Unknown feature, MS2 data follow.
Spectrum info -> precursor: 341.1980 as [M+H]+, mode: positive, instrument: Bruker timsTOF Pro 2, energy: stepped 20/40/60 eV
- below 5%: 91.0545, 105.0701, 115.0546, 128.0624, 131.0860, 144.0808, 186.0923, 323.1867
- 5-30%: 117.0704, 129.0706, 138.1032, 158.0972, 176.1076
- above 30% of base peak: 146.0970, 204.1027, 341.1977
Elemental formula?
C19H24N4O2
In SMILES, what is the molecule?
c1ccccc1C1(C(=O)O)CCN(Cc2nnc3n2CCCCC3)C1
Putative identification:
3-phenyl-1-({5H,6H,7H,8H,9H-[1,2,4]triazolo[4,3-a]azepin-3-yl}methyl)pyrrolidine-3-carboxylic acid
